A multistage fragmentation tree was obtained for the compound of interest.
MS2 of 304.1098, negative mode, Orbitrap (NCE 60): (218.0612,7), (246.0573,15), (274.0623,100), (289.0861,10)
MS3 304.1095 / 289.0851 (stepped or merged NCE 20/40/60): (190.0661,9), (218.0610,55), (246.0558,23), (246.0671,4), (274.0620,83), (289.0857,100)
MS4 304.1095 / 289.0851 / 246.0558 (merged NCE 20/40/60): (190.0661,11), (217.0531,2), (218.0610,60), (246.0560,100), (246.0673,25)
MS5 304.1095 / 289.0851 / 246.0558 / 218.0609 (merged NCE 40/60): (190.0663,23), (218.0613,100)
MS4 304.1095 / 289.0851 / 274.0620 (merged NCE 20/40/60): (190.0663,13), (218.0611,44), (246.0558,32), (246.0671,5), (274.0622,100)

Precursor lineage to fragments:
C18H14N3O2-, minus CH3 gives C17H11N3O2-, minus CH3N2 gives C16H8NO2-, minus CO gives C15H8NO-
C18H14N3O2-, minus CH3 gives C17H11N3O2-, minus CH3 gives C16H8N3O2-
{"adduct": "[M-H]-", "formula": "C18H15N3O2", "smiles": "COc1ccc(-c2n[nH]c3c2cnc2ccc(OC)cc23)cc1"}
